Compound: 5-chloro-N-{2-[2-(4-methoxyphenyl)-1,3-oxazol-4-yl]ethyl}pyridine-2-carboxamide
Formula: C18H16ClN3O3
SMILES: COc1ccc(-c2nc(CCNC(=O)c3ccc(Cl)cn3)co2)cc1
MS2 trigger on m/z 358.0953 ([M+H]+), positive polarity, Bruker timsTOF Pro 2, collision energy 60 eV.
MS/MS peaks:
Abundant: 134.060
Less abundant: 111.995 119.037 135.045 69.034 91.042 77.038
Low abundance: 174.092 139.990 107.049 91.054
Collision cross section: 183.6
